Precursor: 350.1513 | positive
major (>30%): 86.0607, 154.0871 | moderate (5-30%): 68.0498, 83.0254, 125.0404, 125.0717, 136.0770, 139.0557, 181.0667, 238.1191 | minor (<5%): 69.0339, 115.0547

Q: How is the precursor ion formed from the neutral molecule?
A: [M+H]+
Q: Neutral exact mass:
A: 349.1438
Q: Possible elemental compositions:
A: C17H20FN3O4 (+0.7 ppm), C10H17F2N9O3 (+5.1 ppm), C17H23ClF3NO (+5.7 ppm), C12H26F3N3OS2 (-8.4 ppm); 61 CHNOPSFCl formulas within 10 ppm
Q: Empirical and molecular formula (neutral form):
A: C17H20FN3O4
Q: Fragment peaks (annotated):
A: 238.1191 C11H16N3O3+; 181.0667 C10H10FO2+; 139.0557 C8H8FO+; 125.0404 C7H6FO+; 115.0547 C9H7+; 86.0607 C4H8NO+; 69.0339 C4H5O+; 68.0498 C4H6N+
Q: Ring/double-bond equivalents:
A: 9
Q: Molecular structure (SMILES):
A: C(CCC(=O)N1CC(O)CC1c1nc(C)no1)Oc1ccccc1F
Q: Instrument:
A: Bruker timsTOF Pro 2
Q: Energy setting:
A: 40 eV
Q: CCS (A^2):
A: 175.0
